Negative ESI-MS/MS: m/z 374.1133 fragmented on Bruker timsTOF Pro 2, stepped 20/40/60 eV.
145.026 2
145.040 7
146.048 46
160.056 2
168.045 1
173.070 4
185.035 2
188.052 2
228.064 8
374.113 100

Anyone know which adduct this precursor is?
[M-H]-
Which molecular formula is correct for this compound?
C19H16F3N3O2
Precursor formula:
C19H15F3N3O2-
Fragment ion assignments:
228.064 C11H9F3NO-, 146.048 C8H6N2O-, 145.040 C8H5N2O-
Precursor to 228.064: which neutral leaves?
C8H6N2O
Number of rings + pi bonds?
12
Notes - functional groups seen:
lactam, aniline nitrogen, benzene ring, trifluoromethyl
Canonical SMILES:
O=C1Cc2cc(NC3CCN(c4ccccc4C(F)(F)F)C3=O)ccc2N1
Name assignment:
5-({2-oxo-1-[2-(trifluoromethyl)phenyl]pyrrolidin-3-yl}amino)-2,3-dihydro-1H-indol-2-one
